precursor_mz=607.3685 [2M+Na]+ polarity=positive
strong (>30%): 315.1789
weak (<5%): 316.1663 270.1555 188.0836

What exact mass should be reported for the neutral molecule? 292.1899. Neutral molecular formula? C15H24N4O2. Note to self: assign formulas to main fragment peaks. 315.1789 C15H24N4NaO2+. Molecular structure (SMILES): CCC(NC(=O)c1cc(N(C)C)ccn1)(C(N)=O)C(C)C. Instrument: Bruker timsTOF Pro 2. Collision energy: 40 eV. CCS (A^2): 250.6.
